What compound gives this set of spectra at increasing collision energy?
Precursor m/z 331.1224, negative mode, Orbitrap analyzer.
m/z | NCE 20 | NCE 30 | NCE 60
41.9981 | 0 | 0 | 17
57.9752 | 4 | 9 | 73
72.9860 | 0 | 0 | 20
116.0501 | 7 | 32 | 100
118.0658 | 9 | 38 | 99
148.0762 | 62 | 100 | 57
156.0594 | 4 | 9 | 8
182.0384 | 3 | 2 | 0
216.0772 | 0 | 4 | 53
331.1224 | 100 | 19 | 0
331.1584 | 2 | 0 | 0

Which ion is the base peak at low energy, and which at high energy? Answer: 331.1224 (C16H19N4O2S-) and 116.0501 (C8H6N-), respectively.
1. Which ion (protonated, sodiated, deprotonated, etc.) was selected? [M-H]-
2. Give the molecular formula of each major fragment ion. 148.0762 C9H10NO-, 118.0658 C8H8N-, 116.0501 C8H6N-, 41.9981 CNO-
3. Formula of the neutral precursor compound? C16H20N4O2S
4. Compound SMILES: CCCCc1nnc(NC(=O)N2CC(CO)c3ccccc32)s1
